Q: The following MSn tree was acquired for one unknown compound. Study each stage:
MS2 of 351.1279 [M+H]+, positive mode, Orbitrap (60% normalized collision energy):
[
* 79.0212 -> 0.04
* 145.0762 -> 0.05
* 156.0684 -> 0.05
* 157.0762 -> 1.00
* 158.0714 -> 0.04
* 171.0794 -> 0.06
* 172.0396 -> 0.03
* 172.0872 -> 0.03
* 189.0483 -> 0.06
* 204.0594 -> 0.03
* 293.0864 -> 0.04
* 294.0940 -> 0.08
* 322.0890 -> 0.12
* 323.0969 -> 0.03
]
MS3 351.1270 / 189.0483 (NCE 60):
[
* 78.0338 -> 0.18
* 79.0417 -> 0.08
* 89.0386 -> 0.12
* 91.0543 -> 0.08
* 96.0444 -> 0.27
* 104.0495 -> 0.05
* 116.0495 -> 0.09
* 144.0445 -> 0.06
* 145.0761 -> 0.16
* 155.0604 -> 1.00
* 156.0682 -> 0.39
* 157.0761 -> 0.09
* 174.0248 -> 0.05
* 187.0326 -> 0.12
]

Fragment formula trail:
C19H19N4OS+, minus C9H10N2O gives C10H9N2S+
FORMULA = C19H18N4OS
SMILES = c1cccc2nc(C)c(-c3csc(Nc4ccc(OCC)cc4)n3)n12
